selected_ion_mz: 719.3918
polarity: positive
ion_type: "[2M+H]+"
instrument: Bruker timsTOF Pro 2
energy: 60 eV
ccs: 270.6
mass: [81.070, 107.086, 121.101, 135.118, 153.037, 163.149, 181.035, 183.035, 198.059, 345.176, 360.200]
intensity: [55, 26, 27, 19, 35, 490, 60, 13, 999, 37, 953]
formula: C21H29NO2S
smiles: CC(NC(=O)Cc1ccc(S(C)=O)cc1)C12CC3CC(CC(C3)C1)C2
